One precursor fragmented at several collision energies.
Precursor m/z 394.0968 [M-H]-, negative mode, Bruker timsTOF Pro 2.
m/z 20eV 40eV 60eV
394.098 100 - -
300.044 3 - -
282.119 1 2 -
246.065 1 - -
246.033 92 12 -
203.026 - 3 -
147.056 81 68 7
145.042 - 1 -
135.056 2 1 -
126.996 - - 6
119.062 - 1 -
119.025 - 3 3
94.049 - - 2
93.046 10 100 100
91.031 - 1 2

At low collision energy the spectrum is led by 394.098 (C21H17ClN3O3-); at high energy, 93.046 (C5H5N2-) takes over.
FRAGMENTS: 246.033 C13H9ClNO2-; 147.056 C8H7N2O-; 93.046 C5H5N2-
FORMULA: C21H18ClN3O3
SMILES: O=C(CCNC(=O)c1ccc(Oc2cccc(Cl)c2)cc1)Nc1ccccn1
NAME: 3-{[4-(3-chlorophenoxy)phenyl]formamido}-N-(pyridin-2-yl)propanamide
